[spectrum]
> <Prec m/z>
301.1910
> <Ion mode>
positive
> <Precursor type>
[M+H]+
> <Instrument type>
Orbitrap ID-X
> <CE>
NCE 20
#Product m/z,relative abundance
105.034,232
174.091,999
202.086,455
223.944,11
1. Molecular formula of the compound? C18H24N2O2
2. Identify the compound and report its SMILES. c1(C(=O)N2CCCC2C(=O)N2CCC(C)CC2)ccccc1
